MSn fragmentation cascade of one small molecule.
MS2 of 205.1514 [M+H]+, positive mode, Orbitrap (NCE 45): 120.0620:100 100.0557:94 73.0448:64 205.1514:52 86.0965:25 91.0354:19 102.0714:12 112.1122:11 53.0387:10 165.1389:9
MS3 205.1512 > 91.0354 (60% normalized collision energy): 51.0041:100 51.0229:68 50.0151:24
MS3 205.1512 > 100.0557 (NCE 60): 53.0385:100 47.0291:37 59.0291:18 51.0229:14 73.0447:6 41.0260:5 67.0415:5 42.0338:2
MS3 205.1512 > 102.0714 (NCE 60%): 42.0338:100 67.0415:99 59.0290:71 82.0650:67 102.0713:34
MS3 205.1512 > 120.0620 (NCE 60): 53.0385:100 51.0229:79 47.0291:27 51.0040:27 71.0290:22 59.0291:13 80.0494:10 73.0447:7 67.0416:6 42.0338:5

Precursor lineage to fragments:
C10H19F2N2+ -(C6H14N2)-> C4H5F2+
C10H19F2N2+ -(C5H12FN)-> C5H7FN+
C10H19F2N2+ -(C5H10FN)-> C5H9FN+
C10H19F2N2+ -(C5H11N)-> C5H8F2N+
formula	C10H18F2N2
smiles	FC1(F)CNCCC1N1CCCCC1
name	3',3'-Difluoro-1,4'-bipiperidine
